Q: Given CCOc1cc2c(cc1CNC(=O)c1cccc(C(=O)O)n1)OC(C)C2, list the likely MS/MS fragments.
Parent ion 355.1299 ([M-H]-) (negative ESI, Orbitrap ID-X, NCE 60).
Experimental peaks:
above 30% of base peak:
121.0409 [C6H5N2O-]; 41.9983 [CNO-]
5-30%:
176.0721 [C10H10NO2-]; 161.0612 [C10H9O2-]; 149.0610 [C9H9O2-]; 105.0222 [C6H3NO-]; 78.0349 [C5H4N-]
below 5%:
174.0565 [C10H8NO2-]; 143.0504 [C10H7O-]; 133.0662 [C9H9O-]; 90.0349 [C6H4N-]
